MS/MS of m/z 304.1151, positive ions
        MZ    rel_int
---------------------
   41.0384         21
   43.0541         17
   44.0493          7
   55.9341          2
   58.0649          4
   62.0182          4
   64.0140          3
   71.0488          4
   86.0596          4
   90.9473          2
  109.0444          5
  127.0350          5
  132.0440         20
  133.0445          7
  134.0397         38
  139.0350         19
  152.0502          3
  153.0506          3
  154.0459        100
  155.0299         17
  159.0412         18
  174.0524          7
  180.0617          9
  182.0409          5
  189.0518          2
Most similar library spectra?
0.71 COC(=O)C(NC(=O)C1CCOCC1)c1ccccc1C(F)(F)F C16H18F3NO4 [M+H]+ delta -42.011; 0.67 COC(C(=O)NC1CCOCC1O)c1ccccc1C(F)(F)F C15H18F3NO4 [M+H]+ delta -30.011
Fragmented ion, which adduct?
[M+H]+
Theoretical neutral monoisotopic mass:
303.1082
What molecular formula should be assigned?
C14H16F3NO3
Name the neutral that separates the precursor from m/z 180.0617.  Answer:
C4H9FO3
What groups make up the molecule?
amide, alcohol, methoxy, benzene ring, trifluoromethyl
Annotated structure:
COC(C(=O)NC1CC(O)C1)c1ccccc1C(F)(F)F
Instrument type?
Orbitrap ID-X
Collision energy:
NCE 60
